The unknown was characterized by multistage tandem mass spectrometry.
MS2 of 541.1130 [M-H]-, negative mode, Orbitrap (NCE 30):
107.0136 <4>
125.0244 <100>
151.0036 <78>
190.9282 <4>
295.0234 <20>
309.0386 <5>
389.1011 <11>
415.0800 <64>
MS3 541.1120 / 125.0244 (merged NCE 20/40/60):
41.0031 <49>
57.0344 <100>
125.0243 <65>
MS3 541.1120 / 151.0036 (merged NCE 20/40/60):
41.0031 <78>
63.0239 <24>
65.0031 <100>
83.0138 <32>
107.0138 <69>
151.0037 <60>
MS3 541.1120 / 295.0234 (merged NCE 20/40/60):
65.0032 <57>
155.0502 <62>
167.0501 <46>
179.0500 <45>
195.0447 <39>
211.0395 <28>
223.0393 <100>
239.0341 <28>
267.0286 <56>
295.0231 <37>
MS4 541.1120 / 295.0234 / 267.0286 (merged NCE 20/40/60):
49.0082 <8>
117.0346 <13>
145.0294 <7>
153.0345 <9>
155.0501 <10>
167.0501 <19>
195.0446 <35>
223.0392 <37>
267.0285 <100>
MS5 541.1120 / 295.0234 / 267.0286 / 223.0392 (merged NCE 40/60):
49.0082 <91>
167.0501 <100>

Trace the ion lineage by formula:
C30H21O10-, minus C24H16O7 gives C6H5O3-
C30H21O10-, minus C23H18O6 gives C7H3O4-
C30H21O10-, minus C14H14O4 gives C16H7O6-, minus CO gives C15H7O5-, minus CO2 gives C14H7O3-
Formula	C30H22O10
Class	Phenylpropanoids and polyketides > Flavonoids > Biflavonoids and polyflavonoids
Np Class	Shikimates and Phenylpropanoids; Flavonoids; Flavanones
Smiles	O=C1CC(c2ccc(O)cc2)Oc2c1c(O)cc(O)c2C1C(=O)c2c(O)cc(O)cc2OC1c1ccc(O)cc1
